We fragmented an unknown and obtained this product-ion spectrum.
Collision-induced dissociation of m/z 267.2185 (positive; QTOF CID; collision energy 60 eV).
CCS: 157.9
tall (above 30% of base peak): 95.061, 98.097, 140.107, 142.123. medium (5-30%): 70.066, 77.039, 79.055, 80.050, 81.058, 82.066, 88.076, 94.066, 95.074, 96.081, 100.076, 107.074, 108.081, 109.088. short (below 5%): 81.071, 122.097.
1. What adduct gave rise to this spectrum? [M+H]+
2. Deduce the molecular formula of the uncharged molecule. C14H26N4O
3. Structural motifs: alcohol; tertiary amine; piperidine; imidazole
4. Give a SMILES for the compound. CN(Cc1nccn1C)CC1CCN(CCO)CC1
